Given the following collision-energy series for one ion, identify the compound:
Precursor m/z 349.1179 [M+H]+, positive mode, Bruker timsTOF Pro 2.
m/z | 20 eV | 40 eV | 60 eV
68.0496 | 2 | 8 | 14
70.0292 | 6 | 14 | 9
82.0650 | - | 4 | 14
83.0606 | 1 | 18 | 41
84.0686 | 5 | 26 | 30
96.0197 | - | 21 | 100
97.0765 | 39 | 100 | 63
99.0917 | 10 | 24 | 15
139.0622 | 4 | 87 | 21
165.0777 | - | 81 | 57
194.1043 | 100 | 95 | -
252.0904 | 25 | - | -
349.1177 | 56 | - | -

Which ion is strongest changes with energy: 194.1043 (C8H12N5O+) at the low end, 96.0197 (C3H2N3O+) at the high end.
- For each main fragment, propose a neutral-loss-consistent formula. 252.0904 C12H15ClN3O+, 194.1043 C8H12N5O+, 165.0777 C7H9N4O+, 139.0622 C5H7N4O+, 99.0917 C5H11N2+, 97.0765 C5H9N2+, 96.0197 C3H2N3O+, 84.0686 C4H8N2+
- What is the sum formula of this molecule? C15H17ClN6O2
- Candidate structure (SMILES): O=C(CN1CCN(C(=O)c2c[nH]nn2)CC1)Nc1ccccc1Cl
